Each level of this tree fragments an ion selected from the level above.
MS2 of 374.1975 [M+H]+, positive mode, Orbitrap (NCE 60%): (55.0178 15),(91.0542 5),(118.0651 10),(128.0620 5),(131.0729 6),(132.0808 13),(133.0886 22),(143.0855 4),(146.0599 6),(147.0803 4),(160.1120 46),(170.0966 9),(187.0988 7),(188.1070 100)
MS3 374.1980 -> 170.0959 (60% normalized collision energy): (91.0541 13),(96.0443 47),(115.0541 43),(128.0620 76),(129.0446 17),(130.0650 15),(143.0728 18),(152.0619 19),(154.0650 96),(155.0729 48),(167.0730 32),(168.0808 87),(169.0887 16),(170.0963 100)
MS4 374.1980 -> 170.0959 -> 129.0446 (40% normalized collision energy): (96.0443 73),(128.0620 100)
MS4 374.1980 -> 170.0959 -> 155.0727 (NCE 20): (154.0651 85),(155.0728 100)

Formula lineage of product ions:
C22H24N5O+ -(C10H12N4O)-> C12H12N+ -(CH3)-> C11H9N+
formula	C22H23N5O
smiles	Cc1nc(NCc2cccc(N3CCCCC3=O)c2)cc(-c2ccccn2)n1
